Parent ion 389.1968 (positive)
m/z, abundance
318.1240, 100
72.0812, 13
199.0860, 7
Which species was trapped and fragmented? [M+H]+. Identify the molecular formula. C23H24N4O2. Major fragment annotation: 318.1240 C19H16N3O2+; 199.0860 C12H11N2O+; 72.0812 C4H10N+. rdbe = 14. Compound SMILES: c1(C)cc(C)nn1-c1ccc(C(=O)Nc2ccccc2C(=O)N2CCCC2)cc1. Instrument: Bruker timsTOF Pro 2. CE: 20 eV. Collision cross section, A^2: 193.4.
